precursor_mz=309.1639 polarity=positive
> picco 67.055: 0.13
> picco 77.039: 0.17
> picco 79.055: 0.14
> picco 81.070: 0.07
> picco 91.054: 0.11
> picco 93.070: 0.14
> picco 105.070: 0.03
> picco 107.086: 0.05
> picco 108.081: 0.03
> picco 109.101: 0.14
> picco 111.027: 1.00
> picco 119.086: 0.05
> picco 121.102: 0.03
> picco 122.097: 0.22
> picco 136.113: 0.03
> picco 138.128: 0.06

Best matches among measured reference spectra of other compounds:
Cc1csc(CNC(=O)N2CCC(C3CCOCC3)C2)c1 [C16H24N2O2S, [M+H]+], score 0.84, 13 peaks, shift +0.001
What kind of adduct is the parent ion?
[M+H]+
Mass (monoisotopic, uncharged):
308.1558
Based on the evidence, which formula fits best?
C16H24N2O2S
Assigned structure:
Cc1cscc1CNC(=O)N1CCC2(O)CCCCC2C1
MS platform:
Bruker timsTOF Pro 2
Energy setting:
60 eV
Collision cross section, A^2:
172.6
